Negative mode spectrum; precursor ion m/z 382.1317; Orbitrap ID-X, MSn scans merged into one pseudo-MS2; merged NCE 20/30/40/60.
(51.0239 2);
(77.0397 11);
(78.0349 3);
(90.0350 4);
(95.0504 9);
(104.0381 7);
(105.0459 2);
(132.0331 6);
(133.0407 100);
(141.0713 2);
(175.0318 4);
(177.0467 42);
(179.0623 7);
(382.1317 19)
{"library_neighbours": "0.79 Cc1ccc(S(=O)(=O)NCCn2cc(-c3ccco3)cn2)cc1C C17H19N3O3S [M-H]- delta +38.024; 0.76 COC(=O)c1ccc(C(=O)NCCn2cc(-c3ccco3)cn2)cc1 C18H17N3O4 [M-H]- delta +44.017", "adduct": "[M-H]-", "formula": "C21H22ClN3O2", "fragments": "175.0318 C11H8Cl-; 133.0407 C7H5N2O-; 104.0381 C6H4N2-; 95.0504 C6H7O-; 77.0397 C6H5-", "smiles": "O=C(NCCn1cc(-c2ccco2)cn1)C1(c2ccc(Cl)cc2)CCCC1"}
